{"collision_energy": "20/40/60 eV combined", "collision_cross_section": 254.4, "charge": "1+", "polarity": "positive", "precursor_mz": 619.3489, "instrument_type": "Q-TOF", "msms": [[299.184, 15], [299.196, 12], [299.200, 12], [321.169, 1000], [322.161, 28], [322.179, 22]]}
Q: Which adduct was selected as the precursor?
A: [2M+Na]+
Q: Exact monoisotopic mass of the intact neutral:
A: 298.1794
Q: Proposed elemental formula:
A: C17H22N4O
Q: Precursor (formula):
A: C34H44N8NaO2+
Q: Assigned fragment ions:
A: 321.169 C17H22N4NaO+
